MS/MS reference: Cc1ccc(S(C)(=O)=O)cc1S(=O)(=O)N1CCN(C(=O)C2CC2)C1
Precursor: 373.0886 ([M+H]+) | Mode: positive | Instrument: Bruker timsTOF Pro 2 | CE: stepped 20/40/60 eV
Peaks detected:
# +++ >30%
305.0632
# ++ 5-30%
373.0890, 112.0767, 69.0346, 107.0498, 169.0328, 276.0364
# + <5%
197.0396
Ion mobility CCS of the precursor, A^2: 173.2
